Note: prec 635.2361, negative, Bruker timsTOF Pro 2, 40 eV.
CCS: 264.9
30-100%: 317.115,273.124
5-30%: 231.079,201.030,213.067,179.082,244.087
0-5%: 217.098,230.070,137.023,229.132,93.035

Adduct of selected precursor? [2M-H]-
exact_mass_neutral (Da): 318.1216
Neutral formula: C16H18N2O5
Which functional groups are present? carboxylic acid, amide, pyridine, furan
2D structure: Cc1oc(CNC(=O)c2ccc(OC(C)C)nc2)cc1C(=O)O
